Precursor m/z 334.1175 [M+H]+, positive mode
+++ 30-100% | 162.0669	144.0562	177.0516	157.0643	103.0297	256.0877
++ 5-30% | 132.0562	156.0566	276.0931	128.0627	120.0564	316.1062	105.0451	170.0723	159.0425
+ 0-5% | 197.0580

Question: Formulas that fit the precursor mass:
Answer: C14H16ClN7O (-0.8 ppm), C10H25FN3O2PS2 (-2.3 ppm), C17H14F3N3O (+4.0 ppm), C12H15N9OS (-5.4 ppm), C9H16FN9O2S (-8.8 ppm); 67 CHNOPSFCl formulas within 10 ppm
Question: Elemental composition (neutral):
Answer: C17H14F3N3O
Question: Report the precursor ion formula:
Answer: C17H15F3N3O+
Question: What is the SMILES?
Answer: N#Cc1ccc(N2CC(O)CC2c2cccc(C(F)(F)F)c2)nc1
Question: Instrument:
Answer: Bruker timsTOF Pro 2
Question: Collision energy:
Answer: 40 eV
Question: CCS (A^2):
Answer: 176.1
